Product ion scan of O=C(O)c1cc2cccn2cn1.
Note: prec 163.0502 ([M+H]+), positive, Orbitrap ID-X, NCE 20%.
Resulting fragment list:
  mz: 163.050, int: 100
  mz: 135.055, int: 12
  mz: 145.040, int: 12
  mz: 117.045, int: 4
